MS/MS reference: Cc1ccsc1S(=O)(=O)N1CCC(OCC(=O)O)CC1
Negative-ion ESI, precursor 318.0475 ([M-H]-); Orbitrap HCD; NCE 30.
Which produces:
175.984[100] C5H6NO2S2-
75.008[44] C2H3O3-
260.042[27] C10H14NO3S2-
318.048[27] C12H16NO5S2-
129.055[15] C6H9O3-
72.993[7] C2HO3-
160.973[6] C5H5O2S2-
274.057[4] C11H16NO3S2-
71.050[4] C4H7O-
